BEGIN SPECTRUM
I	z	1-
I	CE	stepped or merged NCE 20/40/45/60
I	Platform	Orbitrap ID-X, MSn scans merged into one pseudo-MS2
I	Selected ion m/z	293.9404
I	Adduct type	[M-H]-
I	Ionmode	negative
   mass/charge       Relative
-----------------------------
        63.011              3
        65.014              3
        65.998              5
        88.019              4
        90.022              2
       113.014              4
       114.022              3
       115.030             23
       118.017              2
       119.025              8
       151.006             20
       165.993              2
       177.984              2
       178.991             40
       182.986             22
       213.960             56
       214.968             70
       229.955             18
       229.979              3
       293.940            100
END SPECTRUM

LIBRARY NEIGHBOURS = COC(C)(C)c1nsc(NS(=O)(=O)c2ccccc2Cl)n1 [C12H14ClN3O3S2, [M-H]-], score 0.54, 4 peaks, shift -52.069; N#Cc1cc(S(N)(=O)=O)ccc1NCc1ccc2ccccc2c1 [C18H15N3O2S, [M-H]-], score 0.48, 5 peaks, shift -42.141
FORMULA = C7H6ClN3O4S2
FRAGMENTS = 214.968 C7H4ClN2O2S-, 213.960 C7H3ClN2O2S-, 178.991 C7H3N2O2S-, 151.006 C7H4ClN2-, 115.030 C7H3N2-, 114.022 C7H2N2-, 113.014 C7HN2-, 88.019 C6H2N-
SMILES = NS(=O)(=O)c1cc2c(cc1Cl)NC=NS2(=O)=O
NAME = chlorothiazide
